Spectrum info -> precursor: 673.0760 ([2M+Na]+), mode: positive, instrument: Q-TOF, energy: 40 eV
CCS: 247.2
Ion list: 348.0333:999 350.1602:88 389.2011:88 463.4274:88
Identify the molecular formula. C14H15NO4S2. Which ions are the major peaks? 348.0333 C14H15NNaO4S2+.
